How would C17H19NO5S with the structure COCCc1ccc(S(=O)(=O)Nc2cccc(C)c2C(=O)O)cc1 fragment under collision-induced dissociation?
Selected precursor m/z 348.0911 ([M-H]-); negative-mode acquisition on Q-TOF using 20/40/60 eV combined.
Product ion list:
Mass  Intensity  Annotation
105.0576  93
106.0655  191  C7H8N-
195.1055  60
208.1132  24
238.1233  37
240.1392  144
259.0669  135
304.1017  1000  C16H18NO3S-
348.0915  543  C17H18NO5S-
Collision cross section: 191.1
